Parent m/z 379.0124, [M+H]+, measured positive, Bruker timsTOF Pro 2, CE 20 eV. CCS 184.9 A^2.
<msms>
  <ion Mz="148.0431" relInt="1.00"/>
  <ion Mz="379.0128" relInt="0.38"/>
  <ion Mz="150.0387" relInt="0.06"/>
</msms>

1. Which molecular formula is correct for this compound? C13H16BrFN2O3S
2. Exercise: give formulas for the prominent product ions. 148.0431 C5H10NO2S+
3. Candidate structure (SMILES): O=C(CN1CCS(=O)(=O)CC1)NCc1cc(Br)ccc1F
